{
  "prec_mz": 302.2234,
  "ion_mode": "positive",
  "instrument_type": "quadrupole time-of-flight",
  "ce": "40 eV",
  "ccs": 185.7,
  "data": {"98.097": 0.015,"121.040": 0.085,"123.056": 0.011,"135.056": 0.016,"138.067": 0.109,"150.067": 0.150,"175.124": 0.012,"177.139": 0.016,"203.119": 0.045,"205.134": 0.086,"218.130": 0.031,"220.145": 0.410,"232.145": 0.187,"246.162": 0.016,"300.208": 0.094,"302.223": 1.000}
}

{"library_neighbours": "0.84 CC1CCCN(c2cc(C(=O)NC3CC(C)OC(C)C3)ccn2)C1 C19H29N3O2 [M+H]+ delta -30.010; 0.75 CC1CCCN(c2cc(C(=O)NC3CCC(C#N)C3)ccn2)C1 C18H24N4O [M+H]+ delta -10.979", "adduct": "[M+H]+", "formula": "C18H27N3O", "smiles": "O=C(NC1CCCCC1)c1ccc(N2CCCCCC2)nc1"}
